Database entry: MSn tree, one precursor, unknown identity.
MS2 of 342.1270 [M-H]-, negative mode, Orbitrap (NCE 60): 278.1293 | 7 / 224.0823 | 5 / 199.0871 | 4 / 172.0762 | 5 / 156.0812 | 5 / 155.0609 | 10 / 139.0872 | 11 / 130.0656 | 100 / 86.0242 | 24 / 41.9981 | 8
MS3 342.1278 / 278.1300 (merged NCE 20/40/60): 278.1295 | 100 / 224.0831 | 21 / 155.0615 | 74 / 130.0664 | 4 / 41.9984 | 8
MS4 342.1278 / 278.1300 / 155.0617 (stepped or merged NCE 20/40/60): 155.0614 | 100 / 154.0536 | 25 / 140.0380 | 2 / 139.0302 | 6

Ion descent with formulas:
C18H20N3O2S-, minus CH4OS gives C17H16N3O-, minus C7H9NO gives C10H7N2-
Formula: C18H21N3O2S
Smiles: Cc1cccc2cc(C(=O)N3CSCC3C(=O)NCC3CC3)[nH]c12
